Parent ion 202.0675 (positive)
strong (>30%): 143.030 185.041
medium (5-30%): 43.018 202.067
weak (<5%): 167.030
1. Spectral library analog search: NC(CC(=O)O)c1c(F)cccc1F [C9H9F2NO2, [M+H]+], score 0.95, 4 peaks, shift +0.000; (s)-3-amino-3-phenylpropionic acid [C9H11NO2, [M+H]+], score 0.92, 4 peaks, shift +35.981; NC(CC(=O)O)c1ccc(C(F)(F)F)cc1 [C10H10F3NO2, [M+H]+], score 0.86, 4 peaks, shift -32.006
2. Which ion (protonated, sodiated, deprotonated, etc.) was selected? [M+H]+
3. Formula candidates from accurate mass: C9H9F2NO2 (+0.4 ppm), C4H10ClF2N5 (+4.7 ppm), C12H11NS (-5.0 ppm)
4. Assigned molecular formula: C9H9F2NO2
5. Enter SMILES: C(=O)(O)CC(N)c1ccc(F)cc1F
6. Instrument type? Orbitrap ID-X
7. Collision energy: NCE 15
